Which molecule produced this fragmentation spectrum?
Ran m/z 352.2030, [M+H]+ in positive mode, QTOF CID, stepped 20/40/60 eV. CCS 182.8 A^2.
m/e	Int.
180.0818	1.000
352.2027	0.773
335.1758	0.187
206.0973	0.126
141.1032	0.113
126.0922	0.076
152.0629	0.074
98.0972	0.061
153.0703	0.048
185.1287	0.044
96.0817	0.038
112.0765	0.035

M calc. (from [M+H]+): 352.2030 - 1.0073 = 351.1957 Da
10 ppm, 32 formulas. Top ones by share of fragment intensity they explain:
C12H27FN7O2P +2.7 ppm, 97%
C21H25N3O2 +3.0 ppm, 100%
C11H23F2N9O2 +4.1 ppm, 96%
Top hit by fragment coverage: C21H25N3O2 [+3.0 ppm, RDBE 11]
Product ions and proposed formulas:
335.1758 C21H23N2O2+, loss of ammonia (H3N)
206.0973 C15H12N+, loss of C6H14N2O2
185.1287 C9H17N2O2+, loss of C12H9N
180.0818 C13H10N+, loss of C8H16N2O2
141.1032 C7H13N2O+, loss of C14H13NO
126.0922 C7H12NO+, loss of C14H14N2O
98.0972 C6H12N+, loss of C15H14N2O2
Fragment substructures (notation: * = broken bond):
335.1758 *C(=O)C1CCN(CC(O)Cn2c3ccccc3c3ccccc32)CC1
206.0973 *CC(*)Cn1c2ccccc2c2ccccc21
185.1287 *CC(O)CN1CCC(C(N)=O)CC1
180.0818 *Cn1c2ccccc2c2ccccc21
Correct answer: NC(=O)C1CCN(CC(O)Cn2c3ccccc3c3ccccc32)CC1 with formula C21H25N3O2
